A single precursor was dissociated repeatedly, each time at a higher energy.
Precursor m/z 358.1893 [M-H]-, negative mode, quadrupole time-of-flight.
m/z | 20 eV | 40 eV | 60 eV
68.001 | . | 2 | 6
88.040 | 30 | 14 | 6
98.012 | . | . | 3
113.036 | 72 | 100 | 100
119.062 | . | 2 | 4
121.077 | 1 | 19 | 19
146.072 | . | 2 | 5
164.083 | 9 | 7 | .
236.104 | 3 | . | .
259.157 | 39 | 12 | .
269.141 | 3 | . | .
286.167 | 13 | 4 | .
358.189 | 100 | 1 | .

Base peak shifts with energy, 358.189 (C18H24N5O3-) first, then 113.036 (C4H5N2O2-) at the top of the ramp.
Which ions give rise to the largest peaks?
286.167 C15H20N5O-; 121.077 C7H9N2-; 113.036 C4H5N2O2-
From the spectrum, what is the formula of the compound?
C18H25N5O3
Propose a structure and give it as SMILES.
COCc1nc(C2CCCCCN2C(=O)c2[nH]nc3c2CCCC3)no1
Any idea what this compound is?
3-{2-[5-(methoxymethyl)-1,2,4-oxadiazol-3-yl]azepane-1-carbonyl}-4,5,6,7-tetrahydro-2H-indazole
